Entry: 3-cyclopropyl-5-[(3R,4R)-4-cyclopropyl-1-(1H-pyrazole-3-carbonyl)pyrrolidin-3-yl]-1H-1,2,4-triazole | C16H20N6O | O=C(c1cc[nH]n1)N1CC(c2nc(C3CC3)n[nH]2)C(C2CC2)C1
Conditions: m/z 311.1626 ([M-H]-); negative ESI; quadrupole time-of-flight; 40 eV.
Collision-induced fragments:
217.146 (100), 188.119 (22), 174.104 (39), 147.079 (2), 122.072 (3), 122.037 (4)
